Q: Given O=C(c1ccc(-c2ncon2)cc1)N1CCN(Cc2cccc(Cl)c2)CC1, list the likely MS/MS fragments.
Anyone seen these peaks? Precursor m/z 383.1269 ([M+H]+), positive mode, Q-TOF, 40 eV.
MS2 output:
**high, >30%** 173.036
**mid, 5-30%** 90.034 [C6H4N+] / 117.045 [C7H5N2+] / 125.016 [C7H6Cl+] / 145.040 [C8H5N2O+]
